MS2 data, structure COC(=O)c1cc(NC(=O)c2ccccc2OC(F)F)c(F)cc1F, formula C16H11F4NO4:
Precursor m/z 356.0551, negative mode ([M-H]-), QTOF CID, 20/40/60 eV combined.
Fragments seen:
118.0302 = 0.11 C7H4NO-
135.0129 = 0.03 C7H2FNO-
179.0380 = 0.10
183.0494 = 0.08
194.0255 = 0.05 C9H5FNO3-
199.0440 = 0.09
206.0233 = 0.03
227.0393 = 0.51 C13H6FNO2-
242.0617 = 0.08 C14H9FNO2-
244.0414 = 0.03
260.0369 = 0.06
286.0527 = 1.00 C15H9FNO4-
336.0489 = 0.92 C16H9F3NO4-
Collision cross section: 175.1
